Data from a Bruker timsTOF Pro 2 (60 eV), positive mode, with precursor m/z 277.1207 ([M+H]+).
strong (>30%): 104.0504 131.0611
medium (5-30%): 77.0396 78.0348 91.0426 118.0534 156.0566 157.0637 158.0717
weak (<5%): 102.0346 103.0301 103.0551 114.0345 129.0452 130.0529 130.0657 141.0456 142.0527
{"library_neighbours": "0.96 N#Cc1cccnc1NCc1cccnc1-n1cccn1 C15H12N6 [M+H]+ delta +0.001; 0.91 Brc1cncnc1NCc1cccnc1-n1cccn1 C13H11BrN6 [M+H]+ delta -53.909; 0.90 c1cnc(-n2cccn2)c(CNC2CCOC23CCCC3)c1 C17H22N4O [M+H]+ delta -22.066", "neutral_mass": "276.1123", "formula": "C15H12N6", "fragments": "156.0566 C9H6N3+; 78.0348 C5H4N+; 77.0396 C6H5+", "groups": "nitrile; pyridine; pyrazole", "smiles": "N#Cc1ccc(NCc2cccnc2-n2cccn2)nc1"}
